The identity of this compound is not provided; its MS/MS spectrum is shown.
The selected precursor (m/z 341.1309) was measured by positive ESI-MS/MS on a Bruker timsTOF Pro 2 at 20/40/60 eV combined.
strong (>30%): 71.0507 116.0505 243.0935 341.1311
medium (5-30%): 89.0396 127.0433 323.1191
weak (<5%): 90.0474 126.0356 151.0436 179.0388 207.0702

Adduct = [M+H]+
Formula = C19H17FN2O3
Groups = amide, nitrile, benzene ring, aryl fluoride
Smiles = N#Cc1cccc(COc2ccc(NC(=O)C3CCCO3)cc2F)c1
